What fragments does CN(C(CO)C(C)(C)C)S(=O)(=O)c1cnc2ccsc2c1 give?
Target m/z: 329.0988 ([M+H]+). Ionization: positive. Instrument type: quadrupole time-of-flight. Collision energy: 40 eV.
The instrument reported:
1) mz 124.0226; rel 0.028; assignment C6H6NS+
2) mz 130.1234; rel 0.030; assignment C7H16NO+
3) mz 134.0065; rel 0.058; assignment C7H4NS+
4) mz 135.0143; rel 0.206; assignment C7H5NS+
5) mz 136.0221; rel 0.358; assignment C7H6NS+
6) mz 151.0095; rel 0.067
7) mz 152.0171; rel 0.141
8) mz 197.9684; rel 0.025; assignment C7H4NO2S2+
9) mz 199.9840; rel 0.175; assignment C7H6NO2S2+
10) mz 229.0106; rel 1.000; assignment C8H9N2O2S2+
11) mz 329.0990; rel 0.020; assignment C14H21N2O3S2+
CCS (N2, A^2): 175.1
